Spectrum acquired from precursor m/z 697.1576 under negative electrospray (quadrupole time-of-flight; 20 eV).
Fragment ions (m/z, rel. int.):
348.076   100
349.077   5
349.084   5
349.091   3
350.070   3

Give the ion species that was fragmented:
[2M-H]-
Uncharged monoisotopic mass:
349.0829
Assigned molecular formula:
C16H16ClN3O4
What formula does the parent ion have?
C32H31Cl2N6O8-
Top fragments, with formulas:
348.076 C16H15ClN3O4-
